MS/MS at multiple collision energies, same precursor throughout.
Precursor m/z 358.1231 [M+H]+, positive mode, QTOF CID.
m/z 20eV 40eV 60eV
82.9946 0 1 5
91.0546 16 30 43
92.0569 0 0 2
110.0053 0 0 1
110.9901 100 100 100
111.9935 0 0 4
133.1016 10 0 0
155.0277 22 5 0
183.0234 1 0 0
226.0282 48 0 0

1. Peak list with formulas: 226.0282 C8H8N3O3S+, 155.0277 C6H7N2OS+, 91.0546 C7H7+
2. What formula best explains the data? C18H19N3O3S
3. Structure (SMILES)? CCCC(NC(=O)Cn1nc(-c2cccs2)oc1=O)c1ccccc1
